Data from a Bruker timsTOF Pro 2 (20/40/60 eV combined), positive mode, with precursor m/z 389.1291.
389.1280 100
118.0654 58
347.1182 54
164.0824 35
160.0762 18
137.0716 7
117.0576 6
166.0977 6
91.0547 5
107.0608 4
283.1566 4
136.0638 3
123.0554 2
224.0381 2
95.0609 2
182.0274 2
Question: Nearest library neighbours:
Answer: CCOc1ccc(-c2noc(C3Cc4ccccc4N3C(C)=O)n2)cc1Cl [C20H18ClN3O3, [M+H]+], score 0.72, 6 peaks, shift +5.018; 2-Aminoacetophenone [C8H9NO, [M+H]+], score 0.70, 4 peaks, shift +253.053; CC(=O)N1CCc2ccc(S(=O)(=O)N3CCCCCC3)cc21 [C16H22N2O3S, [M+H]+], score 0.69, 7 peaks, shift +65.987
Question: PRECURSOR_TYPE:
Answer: [M+H]+
Question: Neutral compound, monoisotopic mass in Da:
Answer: 388.1205
Question: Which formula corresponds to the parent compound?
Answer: C18H20N4O4S
Question: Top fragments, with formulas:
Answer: 347.1182 C16H19N4O3S+; 166.0977 C8H12N3O+; 164.0824 C8H10N3O+; 160.0762 C10H10NO+; 137.0716 C7H9N2O+; 118.0654 C8H8N+; 117.0576 C8H7N+; 91.0547 C7H7+
Question: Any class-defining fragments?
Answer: 91.0547 = benzyl/tropylium
Question: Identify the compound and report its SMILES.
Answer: CC(=O)N1CCc2ccc(S(=O)(=O)N3CCc4c(ncn(C)c4=O)C3)cc21
